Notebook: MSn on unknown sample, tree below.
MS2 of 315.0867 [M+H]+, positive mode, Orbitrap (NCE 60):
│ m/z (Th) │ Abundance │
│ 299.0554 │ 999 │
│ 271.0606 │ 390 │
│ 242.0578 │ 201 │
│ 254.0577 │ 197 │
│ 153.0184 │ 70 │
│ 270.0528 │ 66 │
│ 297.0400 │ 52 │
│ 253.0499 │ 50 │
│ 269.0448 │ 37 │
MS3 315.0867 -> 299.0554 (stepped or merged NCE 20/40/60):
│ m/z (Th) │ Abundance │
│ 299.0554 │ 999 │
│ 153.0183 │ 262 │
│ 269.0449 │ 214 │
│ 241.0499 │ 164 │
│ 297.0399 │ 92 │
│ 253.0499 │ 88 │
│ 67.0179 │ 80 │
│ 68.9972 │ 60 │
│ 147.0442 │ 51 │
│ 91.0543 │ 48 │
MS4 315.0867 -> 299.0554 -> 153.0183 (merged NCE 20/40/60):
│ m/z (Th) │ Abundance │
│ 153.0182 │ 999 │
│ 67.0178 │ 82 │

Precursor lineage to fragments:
C17H15O6+ -(CH4)-> C16H11O6+
{"formula": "C17H14O6", "smiles": "COc1ccc(-c2cc(=O)c3c(O)cc(O)cc3o2)cc1OC", "name": "4'-METHYLCHRYSOERIOL", "main_family": "Asteraceae"}
